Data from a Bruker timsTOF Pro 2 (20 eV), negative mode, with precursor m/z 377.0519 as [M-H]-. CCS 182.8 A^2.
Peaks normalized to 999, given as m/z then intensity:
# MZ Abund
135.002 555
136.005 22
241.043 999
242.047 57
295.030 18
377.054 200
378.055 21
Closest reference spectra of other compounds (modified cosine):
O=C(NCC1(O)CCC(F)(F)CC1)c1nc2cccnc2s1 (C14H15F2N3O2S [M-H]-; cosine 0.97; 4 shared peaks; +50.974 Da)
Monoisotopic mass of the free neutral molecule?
378.0598
Molecular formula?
C16H12F2N4O3S
Structure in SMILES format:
NC(=O)c1ccc(OCC(F)F)c(NC(=O)c2nc3cccnc3s2)c1
